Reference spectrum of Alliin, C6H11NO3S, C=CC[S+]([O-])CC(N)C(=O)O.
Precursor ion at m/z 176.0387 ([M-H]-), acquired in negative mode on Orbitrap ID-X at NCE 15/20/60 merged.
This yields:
| m/z | rel. int. | ion |
|---|---|---|
| 47.9672 | 5 | OS- |
| 60.9927 | 2 |  |
| 63.9620 | 30 |  |
| 70.9956 | 8 | C3H3S- |
| 72.9987 | 24 | C2H3NS- |
| 74.0065 | 29 | C2H4NS- |
| 89.0062 | 13 | C3H5OS- |
| 117.9726 | 3 | C3H2O3S- |
| 134.9991 | 100 | C3H5NO3S- |
| 176.0382 | 4 | C6H10NO3S- |
